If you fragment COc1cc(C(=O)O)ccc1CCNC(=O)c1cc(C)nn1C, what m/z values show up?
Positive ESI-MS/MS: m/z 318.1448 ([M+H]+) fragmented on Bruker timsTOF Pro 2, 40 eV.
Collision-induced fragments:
strong (>30%): 123.0561 [C6H7N2O+] 161.0610 [C10H9O2+]
medium (5-30%): 97.0769 [C5H9N2+] 105.0709 [C8H9+] 152.0830 [C7H10N3O+] 133.0657 [C9H9O+] 96.0688 [C5H8N2+] 179.0712 [C10H11O3+] 103.0550 [C8H7+] 149.0607 [C9H9O2+] 118.0424 [C6H4N3+]
weak (<5%): 79.0550 [C6H7+] 81.0453 [C4H5N2+] 131.0501 [C9H7O+]
Ion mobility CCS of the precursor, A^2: 172.6
